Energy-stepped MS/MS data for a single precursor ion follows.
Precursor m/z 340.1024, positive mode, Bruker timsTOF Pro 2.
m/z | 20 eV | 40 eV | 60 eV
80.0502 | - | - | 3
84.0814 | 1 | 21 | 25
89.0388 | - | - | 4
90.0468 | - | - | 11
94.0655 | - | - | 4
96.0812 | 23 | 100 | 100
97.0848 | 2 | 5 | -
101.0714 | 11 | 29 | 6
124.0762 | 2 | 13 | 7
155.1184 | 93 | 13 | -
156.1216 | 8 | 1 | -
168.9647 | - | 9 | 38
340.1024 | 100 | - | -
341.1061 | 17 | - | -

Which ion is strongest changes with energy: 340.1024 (C15H23BrN3O+) at the low end, 96.0812 (C6H10N+) at the high end.
ADDUCT	[M+H]+
FORMULA	C15H22BrN3O
SMILES	CNC(=O)CN1CCC(NCc2ccccc2Br)CC1
